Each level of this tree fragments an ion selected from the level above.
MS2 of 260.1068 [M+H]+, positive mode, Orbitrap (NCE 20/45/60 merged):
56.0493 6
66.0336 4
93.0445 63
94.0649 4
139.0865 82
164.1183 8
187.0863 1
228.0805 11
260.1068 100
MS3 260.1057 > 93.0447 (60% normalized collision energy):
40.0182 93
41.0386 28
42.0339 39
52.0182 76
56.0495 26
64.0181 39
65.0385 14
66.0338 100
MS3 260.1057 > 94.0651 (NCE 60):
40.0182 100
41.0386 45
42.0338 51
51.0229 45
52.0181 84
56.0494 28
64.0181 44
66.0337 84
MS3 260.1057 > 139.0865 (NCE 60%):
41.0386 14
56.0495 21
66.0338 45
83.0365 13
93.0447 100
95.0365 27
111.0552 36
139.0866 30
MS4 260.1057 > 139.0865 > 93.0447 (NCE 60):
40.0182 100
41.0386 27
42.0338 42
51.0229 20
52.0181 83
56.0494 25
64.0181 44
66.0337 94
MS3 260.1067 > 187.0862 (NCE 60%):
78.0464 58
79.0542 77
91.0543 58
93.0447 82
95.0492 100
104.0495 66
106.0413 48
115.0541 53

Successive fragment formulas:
C10H18N3O3S+ -(C5H13NO3S)-> C5H5N2+
C10H18N3O3S+ -(C3H7NO2S)-> C7H11N2O+ -(C2H6O)-> C5H5N2+
{"formula": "C10H17N3O3S", "smiles": "CCNS(=O)(=O)c1cc(NCCOC)ccn1", "name": "N-ethyl-4-[(2-methoxyethyl)amino]pyridine-2-sulfonamide"}
